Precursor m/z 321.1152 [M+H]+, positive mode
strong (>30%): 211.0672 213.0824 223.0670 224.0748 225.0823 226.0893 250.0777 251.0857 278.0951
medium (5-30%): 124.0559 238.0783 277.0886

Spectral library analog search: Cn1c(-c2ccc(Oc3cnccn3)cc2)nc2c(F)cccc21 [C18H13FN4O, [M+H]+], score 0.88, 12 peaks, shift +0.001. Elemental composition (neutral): C18H13FN4O. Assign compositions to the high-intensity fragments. 225.0823 C14H10FN2+; 224.0748 C14H9FN2+; 211.0672 C13H8FN2+. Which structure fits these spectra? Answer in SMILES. Cn1c(-c2ccc(Oc3cnccn3)cc2)nc2cc(F)ccc21. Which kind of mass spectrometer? Bruker timsTOF Pro 2. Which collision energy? 60 eV. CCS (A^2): 177.8.
